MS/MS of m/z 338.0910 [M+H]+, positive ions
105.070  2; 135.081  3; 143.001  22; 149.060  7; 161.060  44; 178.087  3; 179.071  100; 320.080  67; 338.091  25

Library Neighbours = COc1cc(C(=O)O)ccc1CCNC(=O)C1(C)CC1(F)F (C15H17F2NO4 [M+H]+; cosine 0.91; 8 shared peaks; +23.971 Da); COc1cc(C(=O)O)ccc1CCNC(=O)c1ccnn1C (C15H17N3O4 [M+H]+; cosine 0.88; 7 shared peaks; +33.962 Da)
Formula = C15H16ClN3O4
Fragments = 320.080 C15H15ClN3O3+; 179.071 C10H11O3+; 161.060 C10H9O2+; 149.060 C9H9O2+; 143.001 C5H4ClN2O+
Smiles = COc1cc(C(=O)O)ccc1CCNC(=O)c1c(Cl)cnn1C
Instrument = Bruker timsTOF Pro 2
Collision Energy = 20 eV
Ccs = 169.6
